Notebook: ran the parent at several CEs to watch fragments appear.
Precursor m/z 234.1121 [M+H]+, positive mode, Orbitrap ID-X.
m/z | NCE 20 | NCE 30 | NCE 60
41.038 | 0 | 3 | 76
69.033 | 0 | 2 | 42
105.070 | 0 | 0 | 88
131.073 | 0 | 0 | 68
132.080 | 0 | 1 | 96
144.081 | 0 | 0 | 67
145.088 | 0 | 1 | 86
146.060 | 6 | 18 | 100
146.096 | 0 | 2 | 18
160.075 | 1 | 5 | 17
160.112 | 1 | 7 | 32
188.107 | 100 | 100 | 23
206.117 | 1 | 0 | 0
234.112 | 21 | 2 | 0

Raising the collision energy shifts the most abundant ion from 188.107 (C12H14NO+) to 146.060 (C9H8NO+).
Fragments: 188.107 C12H14NO+; 160.112 C11H14N+; 160.075 C10H10NO+; 146.096 C10H12N+; 146.060 C9H8NO+; 145.088 C10H11N+; 144.081 C10H10N+; 132.080 C9H10N+
Formula: C13H15NO3
Smiles: Cc1ccc(N2CCC(C(=O)O)C2=O)cc1C
Name: 1-(3,4-dimethylphenyl)-2-oxopyrrolidine-3-carboxylic acid
